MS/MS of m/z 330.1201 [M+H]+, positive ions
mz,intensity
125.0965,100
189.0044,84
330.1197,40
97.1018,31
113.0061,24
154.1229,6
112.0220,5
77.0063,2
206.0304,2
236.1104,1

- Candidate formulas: C12H16FN5O5 (-2.2 ppm), C15H23NO3S2 (+2.7 ppm), C18H14F3N3 (-3.5 ppm); 52 CHNOPSFCl formulas within 10 ppm
- What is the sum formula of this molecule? C15H23NO3S2
- What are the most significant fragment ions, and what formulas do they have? 189.0044 C7H9O2S2+, 154.1229 C9H16NO+, 125.0965 C8H13O+, 112.0220 C5H6NS+, 97.1018 C7H13+
- Propose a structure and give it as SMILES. CCS(=O)(=O)c1ccc(CNC(=O)CC2CCCCC2)s1
- Instrument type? Bruker timsTOF Pro 2
- Which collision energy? 20 eV
